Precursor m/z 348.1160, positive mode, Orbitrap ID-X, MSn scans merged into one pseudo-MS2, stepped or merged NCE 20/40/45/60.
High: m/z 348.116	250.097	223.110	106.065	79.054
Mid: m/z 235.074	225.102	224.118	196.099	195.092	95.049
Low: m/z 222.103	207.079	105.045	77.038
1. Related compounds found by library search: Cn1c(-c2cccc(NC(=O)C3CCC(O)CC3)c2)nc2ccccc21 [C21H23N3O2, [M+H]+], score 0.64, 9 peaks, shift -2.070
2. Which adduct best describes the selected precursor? [M+H]+
3. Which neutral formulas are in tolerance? C13H27Cl2NO3S (-0.4 ppm), C20H17N3OS (-1.5 ppm), C11H23ClFN3O4S (+1.6 ppm), C15H20F2NO4P (-3.1 ppm), C9H19F2N5O5S (+3.5 ppm); 41 CHNOPSFCl formulas within 5 ppm
4. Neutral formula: C20H17N3OS
5. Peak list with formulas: 250.097 C15H12N3O+, 224.118 C14H14N3+, 223.110 C14H13N3+, 106.065 C7H8N+, 79.054 C6H7+
6. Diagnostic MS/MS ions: 77.038 = phenyl
7. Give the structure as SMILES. Cc1ccc2nc(-c3ccc(NC(=O)Cc4cccs4)cc3)[nH]c2c1
